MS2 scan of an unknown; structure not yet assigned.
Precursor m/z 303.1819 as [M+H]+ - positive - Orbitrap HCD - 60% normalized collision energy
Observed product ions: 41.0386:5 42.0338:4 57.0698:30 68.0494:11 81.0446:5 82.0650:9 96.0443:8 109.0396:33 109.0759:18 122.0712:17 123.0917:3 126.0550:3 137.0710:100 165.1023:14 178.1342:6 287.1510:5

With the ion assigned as [M+H]+, the free molecule has mass 303.1819 - 1.0073 = 302.1746.
Mass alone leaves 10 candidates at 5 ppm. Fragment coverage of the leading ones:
C16H22N4O2 +1.2 ppm, 100%
C13H23FN4O3 -2.6 ppm, 100%
C11H23ClN8 +4.0 ppm, 40%
C14H27N2O3P -4.3 ppm, 90%
Tied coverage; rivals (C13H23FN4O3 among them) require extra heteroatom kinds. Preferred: C16H22N4O2, +1.2 ppm, RDBE 8.
Taking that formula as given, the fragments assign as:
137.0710 C7H9N2O+, loss of C9H14N2O
122.0712 C6H8N3+, loss of C10H15NO2
109.0759 C6H9N2+, loss of C10H14N2O2
109.0396 C5H5N2O+, loss of C11H18N2O
57.0698 C4H9+, loss of C12H14N4O2; butyl cation
Cleavage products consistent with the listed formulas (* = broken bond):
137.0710 *N(C)c1ccc(OC)nc1
109.0759 *c1ccc(N(*)C)cn1
109.0396 *C(=O)c1cc(*)nn1C
57.0698 *C(C)(C)C
Candidate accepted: n1cc(N(C)C(=O)c2cc(C(C)(C)C)nn2C)ccc1OC, C16H22N4O2.
